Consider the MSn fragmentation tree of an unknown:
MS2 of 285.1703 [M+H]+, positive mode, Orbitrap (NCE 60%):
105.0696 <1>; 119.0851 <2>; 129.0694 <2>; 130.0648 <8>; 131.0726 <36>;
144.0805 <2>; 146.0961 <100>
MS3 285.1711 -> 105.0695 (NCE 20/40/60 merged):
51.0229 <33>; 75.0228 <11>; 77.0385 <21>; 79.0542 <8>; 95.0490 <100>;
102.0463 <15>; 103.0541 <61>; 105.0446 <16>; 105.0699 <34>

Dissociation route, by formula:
C16H21N4O+ -(C8H12N4O)-> C8H9+
1. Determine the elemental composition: C16H20N4O
2. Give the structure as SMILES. Cc1ccc2c(c1)N(Cc1nnc3n1CCOCC3)CC2
